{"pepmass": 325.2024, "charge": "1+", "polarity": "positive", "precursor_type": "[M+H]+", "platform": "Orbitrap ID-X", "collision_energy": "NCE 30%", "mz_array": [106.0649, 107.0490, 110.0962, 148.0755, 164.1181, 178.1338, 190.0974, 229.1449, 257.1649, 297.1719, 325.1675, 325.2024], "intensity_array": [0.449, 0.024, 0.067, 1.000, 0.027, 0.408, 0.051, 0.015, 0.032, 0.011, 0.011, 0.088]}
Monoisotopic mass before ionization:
324.1950
What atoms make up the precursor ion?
C19H25N4O+
Assigned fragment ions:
257.1649 C16H21N2O+, 178.1338 C10H16N3+, 148.0755 C9H10NO+, 110.0962 C7H12N+, 106.0649 C7H8N+
Fragment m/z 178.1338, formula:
C10H16N3+
The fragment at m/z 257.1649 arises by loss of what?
C3H4N2
Formula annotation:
C19H24N4O
DBE:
10
Moieties:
amide; tertiary amine; benzene ring; piperidine; pyrrolidine; pyrazole
Which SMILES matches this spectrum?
CC(=O)Nc1ccc(CN2C3CCC2CC(n2cccn2)C3)cc1
